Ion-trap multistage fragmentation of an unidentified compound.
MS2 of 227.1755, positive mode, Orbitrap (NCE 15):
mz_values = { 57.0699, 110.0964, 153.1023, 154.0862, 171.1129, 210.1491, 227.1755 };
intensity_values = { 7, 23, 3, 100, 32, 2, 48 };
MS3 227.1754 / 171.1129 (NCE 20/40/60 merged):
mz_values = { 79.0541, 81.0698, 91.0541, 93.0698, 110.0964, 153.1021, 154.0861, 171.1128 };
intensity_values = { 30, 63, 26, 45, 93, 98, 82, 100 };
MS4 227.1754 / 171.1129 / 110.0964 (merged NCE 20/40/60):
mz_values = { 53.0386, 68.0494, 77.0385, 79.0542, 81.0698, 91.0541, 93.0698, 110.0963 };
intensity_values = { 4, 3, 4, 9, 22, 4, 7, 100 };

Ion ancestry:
C12H23N2O2+, minus C4H8 gives C8H15N2O2+, minus CH3NO2 gives C7H12N+
{"adduct": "[M+H]+", "formula": "C12H22N2O2", "smiles": "CC(C)(C)OC(=O)N1CC2CC(N)CC2C1"}
